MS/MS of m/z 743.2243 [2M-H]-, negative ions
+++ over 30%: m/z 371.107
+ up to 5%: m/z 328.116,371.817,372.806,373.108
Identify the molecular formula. C19H20N2O4S
Interpreted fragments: 371.107 C19H19N2O4S-
Instrument: Bruker timsTOF Pro 2
Which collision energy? 20 eV
Collision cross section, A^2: 275.8
